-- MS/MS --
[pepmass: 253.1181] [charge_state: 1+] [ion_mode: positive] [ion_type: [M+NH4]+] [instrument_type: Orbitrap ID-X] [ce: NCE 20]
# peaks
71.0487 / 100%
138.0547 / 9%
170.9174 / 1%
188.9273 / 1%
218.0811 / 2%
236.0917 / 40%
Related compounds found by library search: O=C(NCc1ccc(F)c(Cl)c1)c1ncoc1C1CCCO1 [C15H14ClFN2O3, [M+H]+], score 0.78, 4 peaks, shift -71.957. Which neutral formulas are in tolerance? C10H15F2NOS (+0.1 ppm), C12H13NO4 (-0.8 ppm), C7H14ClN5O2 (+2.9 ppm), C7H13F4NO3 (+4.8 ppm); 5 CHNOPSFCl formulas within 5 ppm. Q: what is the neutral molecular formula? C12H13NO4. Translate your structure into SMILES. O=C(O)c1cccc(NC(=O)C2CCCO2)c1.
